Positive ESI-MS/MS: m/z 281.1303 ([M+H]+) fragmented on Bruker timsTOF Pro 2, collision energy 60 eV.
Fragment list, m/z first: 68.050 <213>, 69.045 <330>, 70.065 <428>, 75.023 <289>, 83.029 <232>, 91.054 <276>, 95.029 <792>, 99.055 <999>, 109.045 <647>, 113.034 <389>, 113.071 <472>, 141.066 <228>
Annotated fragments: 113.071 C5H9N2O+, 109.045 C7H6F+, 99.055 C4H7N2O+, 95.029 C6H4F+, 70.065 C4H8N+. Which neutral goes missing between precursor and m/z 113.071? C9H9FO2. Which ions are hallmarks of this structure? 109.045 = fluorobenzyl. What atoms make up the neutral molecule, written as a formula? C14H17FN2O3. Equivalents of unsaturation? 7. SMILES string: CCN1CCN(CCOc2ccc(F)cc2)C(=O)C1=O.
